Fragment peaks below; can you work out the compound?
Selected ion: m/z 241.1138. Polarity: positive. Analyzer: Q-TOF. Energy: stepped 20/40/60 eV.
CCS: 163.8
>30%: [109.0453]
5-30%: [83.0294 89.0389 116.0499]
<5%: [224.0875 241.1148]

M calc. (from [M+H]+): 241.1138 - 1.0073 = 240.1065 Da
13 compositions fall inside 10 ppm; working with C15H13FN2 (+1.0 ppm; RDBE 10).
Given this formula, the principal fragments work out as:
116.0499 C8H6N+, loss of C7H8FN
109.0453 C7H6F+, loss of C8H8N2; fluorobenzyl
89.0389 C7H5+, loss of C8H9FN2
All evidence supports C15H13FN2 with the connectivity c1(CNCc2ccc(C#N)cc2)cccc(F)c1.
